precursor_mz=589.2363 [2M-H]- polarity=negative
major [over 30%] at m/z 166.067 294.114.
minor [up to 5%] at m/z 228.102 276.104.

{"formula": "C15H18FNO4", "groups": "carboxylic acid, amide, alcohol, benzene ring, piperidine, aryl fluoride", "smiles": "Cc1cc(C(=O)N2CCC(O)(C(=O)O)CC2)cc(C)c1F", "instrument": "Bruker timsTOF Pro 2", "collision_energy": "60 eV", "ccs": "237.9"}
